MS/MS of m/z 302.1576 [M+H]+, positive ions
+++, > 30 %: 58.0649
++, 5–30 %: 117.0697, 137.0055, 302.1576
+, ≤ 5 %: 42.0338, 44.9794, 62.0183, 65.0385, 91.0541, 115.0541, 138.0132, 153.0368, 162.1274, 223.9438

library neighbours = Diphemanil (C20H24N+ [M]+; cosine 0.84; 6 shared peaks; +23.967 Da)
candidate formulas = C12H22F3NO4 (+0.8 ppm), C18H23NOS (+1.0 ppm), C15H24FNO2S (-2.8 ppm), C15H21F2NO3 (+4.6 ppm); 10 CHNOPSFCl formulas within 5 ppm
formula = C18H23NOS
diagnostic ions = 91.0541 = benzyl/tropylium; 58.0649 = dimethyliminium
groups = methoxy; tertiary amine; thioether; benzene ring
smiles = COc1ccccc1SC(CCN(C)C)c1ccccc1
name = 3-[(2-methoxyphenyl)sulfanyl]-N,N-dimethyl-3-phenyl-1-propanamine
instrument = Orbitrap ID-X, MSn scans merged into one pseudo-MS2
collision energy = merged NCE 15/20/30/40/60
